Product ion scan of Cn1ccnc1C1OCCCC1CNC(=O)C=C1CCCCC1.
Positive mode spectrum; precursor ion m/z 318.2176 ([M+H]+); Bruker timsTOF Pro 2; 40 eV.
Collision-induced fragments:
**MEDIUM (5-30%)** 95.086 [C7H11+] / 149.108 [C9H13N2+] / 179.119 [C10H15N2O+] / 196.145 [C10H18N3O+]
**TALL (above 30% of base peak)** 123.081 [C8H11O+] / 167.119 [C9H15N2O+]
